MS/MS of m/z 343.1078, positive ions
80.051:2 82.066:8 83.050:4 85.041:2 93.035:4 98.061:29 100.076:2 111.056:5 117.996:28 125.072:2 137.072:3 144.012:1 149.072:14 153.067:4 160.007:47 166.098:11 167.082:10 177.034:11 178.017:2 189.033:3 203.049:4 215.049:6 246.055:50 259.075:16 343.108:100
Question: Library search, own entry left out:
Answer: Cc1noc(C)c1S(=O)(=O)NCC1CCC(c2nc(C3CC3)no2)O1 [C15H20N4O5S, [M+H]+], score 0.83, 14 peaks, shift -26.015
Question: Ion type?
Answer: [M+H]+
Question: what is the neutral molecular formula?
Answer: C13H18N4O5S
Question: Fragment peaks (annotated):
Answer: 259.075 C10H15N2O4S+, 246.055 C8H12N3O4S+, 160.007 C5H6NO3S+, 117.996 C3H4NO2S+, 98.061 C5H8NO+
Question: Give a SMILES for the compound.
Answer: Cc1noc(C2CCC(CNS(=O)(=O)c3c(C)noc3C)O2)n1
Question: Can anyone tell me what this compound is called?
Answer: 3,5-dimethyl-N-{[(2R,5S)-5-(3-methyl-1,2,4-oxadiazol-5-yl)oxolan-2-yl]methyl}-1,2-oxazole-4-sulfonamide
Question: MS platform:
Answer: Bruker timsTOF Pro 2
Question: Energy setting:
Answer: stepped 20/40/60 eV
Question: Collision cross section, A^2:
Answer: 171.7
